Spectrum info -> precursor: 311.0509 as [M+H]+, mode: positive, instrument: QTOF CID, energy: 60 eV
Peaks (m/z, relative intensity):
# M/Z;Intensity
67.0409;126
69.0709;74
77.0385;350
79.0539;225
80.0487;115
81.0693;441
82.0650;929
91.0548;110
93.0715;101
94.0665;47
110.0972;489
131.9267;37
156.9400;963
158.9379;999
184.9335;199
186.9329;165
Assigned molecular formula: C12H15BrN4O. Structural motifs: amide, secondary amine, pyrrolidine, pyrimidine, aryl bromide. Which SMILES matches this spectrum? O=C(NC1CCNC12CCC2)c1ncc(Br)cn1.
